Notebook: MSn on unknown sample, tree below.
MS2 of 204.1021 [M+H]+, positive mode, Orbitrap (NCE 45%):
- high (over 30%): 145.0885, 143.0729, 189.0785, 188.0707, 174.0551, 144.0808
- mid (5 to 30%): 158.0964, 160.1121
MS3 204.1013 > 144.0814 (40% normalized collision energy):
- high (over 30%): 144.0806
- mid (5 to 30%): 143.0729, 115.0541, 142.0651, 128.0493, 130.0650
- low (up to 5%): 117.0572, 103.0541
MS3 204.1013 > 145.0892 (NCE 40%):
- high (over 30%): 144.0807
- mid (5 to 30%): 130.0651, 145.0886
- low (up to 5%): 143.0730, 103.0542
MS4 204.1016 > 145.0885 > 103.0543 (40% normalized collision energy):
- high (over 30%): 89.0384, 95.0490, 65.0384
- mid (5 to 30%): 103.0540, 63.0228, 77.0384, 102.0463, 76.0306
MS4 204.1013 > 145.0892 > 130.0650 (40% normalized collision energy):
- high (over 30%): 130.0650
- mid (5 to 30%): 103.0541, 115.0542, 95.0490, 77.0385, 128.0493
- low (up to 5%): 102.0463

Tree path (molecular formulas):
C12H14NO2+ -(C2H4O2)-> C10H10N+
C12H14NO2+ -(C2H3O2)-> C10H11N+ -(C2H4N)-> C8H7+
C12H14NO2+ -(C2H3O2)-> C10H11N+ -(CH3)-> C9H8N+
{"formula": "C12H13NO2", "smiles": "CC1=Nc2cccc(C(=O)O)c2C1(C)C", "name": "2,3,3-trimethyl-3H-indole-4-carboxylic acid"}
